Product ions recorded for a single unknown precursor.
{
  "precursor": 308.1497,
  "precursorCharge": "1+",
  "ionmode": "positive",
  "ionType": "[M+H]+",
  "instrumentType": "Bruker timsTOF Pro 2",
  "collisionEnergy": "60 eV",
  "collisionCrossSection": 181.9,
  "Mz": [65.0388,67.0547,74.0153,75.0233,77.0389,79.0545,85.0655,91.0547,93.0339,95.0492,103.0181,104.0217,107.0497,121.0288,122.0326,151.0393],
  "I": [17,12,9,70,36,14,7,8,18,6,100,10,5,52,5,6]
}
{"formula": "C16H21NO5", "smiles": "CCOC(=O)c1ccc(OCC(=O)NCC2CCCO2)cc1"}
